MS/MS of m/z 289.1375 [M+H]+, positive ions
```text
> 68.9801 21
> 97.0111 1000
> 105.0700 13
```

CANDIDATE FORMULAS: C16H20N2OS (+2.0 ppm), C11H15F3N6 (-2.8 ppm), C8H16F4N6O (-6.8 ppm); 30 CHNOPSFCl formulas within 10 ppm
FORMULA: C16H20N2OS
PRECURSOR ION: C16H21N2OS+
FRAGMENTS: 97.0111 C5H5S+
SMILES: CC(N)C(=O)N(CCc1ccccc1)Cc1cccs1
INSTRUMENT: Bruker timsTOF Pro 2
COLLISION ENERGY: 60 eV
